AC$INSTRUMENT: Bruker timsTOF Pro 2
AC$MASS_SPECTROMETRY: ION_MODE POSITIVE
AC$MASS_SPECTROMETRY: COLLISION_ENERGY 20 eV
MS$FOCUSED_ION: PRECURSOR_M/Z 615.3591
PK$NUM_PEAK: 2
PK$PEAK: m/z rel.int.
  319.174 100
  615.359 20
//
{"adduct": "[2M+Na]+", "formula": "C14H24N4O3", "fragments": "319.174 C14H24N4NaO3+", "rdbe": "5"}
